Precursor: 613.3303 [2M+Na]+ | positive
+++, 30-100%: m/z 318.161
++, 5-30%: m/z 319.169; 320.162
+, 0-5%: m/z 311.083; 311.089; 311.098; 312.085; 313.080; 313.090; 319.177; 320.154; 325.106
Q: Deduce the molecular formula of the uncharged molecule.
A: C15H25N3OS
Q: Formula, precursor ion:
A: C30H50N6NaO2S2+
Q: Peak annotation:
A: 318.161 C15H25N3NaOS+
Q: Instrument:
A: Bruker timsTOF Pro 2
Q: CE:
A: 20 eV
Q: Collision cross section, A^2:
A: 251.0
